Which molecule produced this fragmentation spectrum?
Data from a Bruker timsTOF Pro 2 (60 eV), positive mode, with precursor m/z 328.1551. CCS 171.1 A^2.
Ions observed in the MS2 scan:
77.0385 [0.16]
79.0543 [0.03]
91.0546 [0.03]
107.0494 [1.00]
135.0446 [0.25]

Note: [M+H]+ assumed; M = 328.1551 - 1.0073 = 327.1478 Da.
Only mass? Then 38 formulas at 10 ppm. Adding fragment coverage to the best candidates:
C12H21N7O2S +0.2 ppm, 100%
C16H22FNO5 -1.2 ppm, 100%
C19H21NO4 +2.3 ppm, 100%
Tie-break: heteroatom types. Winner C19H21NO4 (+2.3 ppm, RDBE 10); runner-up C12H21N7O2S needs more element kinds.
Going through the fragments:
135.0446 C8H7O2+, loss of C11H15NO2
107.0494 C7H7O+, loss of C12H15NO3
77.0385 C6H5+, loss of C13H17NO4; phenyl
Substructure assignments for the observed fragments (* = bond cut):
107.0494 *COc1ccccc1*
Structure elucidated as CCN(Cc1ccc(C(=O)O)cc1)CC1COc2ccccc2O1; its formula is C19H21NO4.
